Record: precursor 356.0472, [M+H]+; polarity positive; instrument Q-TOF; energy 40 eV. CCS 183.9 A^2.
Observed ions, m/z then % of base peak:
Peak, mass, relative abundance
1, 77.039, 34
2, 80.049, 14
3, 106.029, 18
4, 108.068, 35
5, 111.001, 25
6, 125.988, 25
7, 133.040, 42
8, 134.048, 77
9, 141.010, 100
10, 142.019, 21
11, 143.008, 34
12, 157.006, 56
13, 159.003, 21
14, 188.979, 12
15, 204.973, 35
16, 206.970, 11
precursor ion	C14H15ClN3O4S+
formula	C14H14ClN3O4S
rdbe	9
groups	methoxy; aniline nitrogen; sulfonamide; urea; benzene ring; aryl chloride
smiles	COc1ccc(S(=O)(=O)Nc2cccc(NC(N)=O)c2)cc1Cl
